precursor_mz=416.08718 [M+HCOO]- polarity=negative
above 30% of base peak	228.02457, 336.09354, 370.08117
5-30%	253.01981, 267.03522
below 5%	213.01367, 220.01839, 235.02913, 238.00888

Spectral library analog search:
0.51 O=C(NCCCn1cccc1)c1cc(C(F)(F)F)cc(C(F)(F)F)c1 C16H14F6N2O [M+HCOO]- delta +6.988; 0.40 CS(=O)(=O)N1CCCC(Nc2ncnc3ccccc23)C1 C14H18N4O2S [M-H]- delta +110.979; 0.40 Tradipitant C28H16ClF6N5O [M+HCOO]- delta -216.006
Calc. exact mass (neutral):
371.0891
State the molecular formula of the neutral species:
C14H15F6N3S
Give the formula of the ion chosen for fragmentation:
C15H16F6N3O2S-
Which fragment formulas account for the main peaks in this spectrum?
370.08117 C14H14F6N3S-
Structure, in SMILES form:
FC(F)(F)c1cc(NC(=S)NCC2CCCN2)cc(C(F)(F)F)c1
MS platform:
Orbitrap ID-X
Collision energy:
NCE 15/20/60 merged
